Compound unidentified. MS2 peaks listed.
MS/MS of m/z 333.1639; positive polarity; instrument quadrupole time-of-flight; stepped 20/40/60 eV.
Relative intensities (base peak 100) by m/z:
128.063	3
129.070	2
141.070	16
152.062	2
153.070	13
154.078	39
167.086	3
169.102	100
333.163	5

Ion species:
[M+H]+
What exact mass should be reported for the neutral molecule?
332.1558
Identify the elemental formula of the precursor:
C18H25N2O2S+
Annotate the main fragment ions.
169.102 C13H13+; 154.078 C12H10+; 141.070 C11H9+
Can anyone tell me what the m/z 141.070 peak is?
C11H9+
What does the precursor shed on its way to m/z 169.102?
C5H12N2O2S
Molecular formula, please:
C18H24N2O2S
Note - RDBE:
8
List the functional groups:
tertiary amine; sulfonamide; benzene ring; piperidine
Predicted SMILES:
CCc1ccc2ccccc2c1CN1CCC(S(N)(=O)=O)CC1
